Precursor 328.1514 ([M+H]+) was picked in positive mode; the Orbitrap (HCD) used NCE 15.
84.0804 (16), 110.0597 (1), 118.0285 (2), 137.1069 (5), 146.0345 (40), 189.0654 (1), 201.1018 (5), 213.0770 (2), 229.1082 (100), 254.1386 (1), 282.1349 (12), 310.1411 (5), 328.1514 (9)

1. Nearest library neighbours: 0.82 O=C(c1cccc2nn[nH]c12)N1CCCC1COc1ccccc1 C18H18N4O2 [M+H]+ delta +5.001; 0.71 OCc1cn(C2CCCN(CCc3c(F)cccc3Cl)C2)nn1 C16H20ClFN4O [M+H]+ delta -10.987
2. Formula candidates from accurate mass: C15H17N7O2 (-0.8 ppm), C17H20F3NO2 (-1.5 ppm), C14H27ClFNO2S (+1.9 ppm), C14H30ClNOS2 (-4.9 ppm); 22 CHNOPSFCl formulas within 5 ppm
3. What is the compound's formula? C15H17N7O2
4. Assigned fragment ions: 310.1411 C15H16N7O+; 229.1082 C12H13N4O+; 146.0345 C7H4N3O+; 84.0804 C5H10N+
5. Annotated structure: OCc1cn(C2CCCN(C(=O)c3ccc4n[nH]nc4c3)C2)nn1
